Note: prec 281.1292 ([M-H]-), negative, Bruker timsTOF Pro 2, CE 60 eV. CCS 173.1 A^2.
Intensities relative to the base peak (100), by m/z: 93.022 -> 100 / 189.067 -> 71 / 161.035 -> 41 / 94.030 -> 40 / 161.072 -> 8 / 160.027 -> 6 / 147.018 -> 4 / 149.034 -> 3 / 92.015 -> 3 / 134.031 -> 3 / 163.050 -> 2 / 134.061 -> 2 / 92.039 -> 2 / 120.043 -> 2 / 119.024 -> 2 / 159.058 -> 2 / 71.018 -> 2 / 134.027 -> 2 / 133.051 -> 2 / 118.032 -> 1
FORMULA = C17H18N2O2
SMILES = [nH]1ccc(C(=O)N2CCCC2Cc2ccccc2)cc1=O
